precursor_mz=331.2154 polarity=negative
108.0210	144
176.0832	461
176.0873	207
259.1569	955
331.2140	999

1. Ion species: [M-H]-
2. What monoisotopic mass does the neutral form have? 332.2212
3. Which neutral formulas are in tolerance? C17H33ClN2O2 (-1.1 ppm), C18H28N4O2 (+4.4 ppm), C13H26F2N8 (-6.5 ppm); 15 CHNOPSFCl formulas within 10 ppm
4. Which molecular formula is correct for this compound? C18H28N4O2
5. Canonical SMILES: CC(C1CC1)n1cc(NC(=O)N2CCCC(OCC3CC3)C2)cn1
6. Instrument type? Bruker timsTOF Pro 2
7. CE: 20 eV
